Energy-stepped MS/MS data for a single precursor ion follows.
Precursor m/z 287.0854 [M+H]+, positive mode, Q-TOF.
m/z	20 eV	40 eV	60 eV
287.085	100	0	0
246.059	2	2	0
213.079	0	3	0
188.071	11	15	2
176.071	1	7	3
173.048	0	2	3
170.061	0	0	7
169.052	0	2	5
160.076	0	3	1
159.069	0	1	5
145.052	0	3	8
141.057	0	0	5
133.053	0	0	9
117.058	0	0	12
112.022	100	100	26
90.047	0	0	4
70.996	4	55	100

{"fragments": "188.071 C11H10NO2+, 117.058 C8H7N+, 112.022 C5H6NS+", "formula": "C15H14N2O2S", "smiles": "COc1ccc2c(OCc3csc(C)n3)ccnc2c1"}
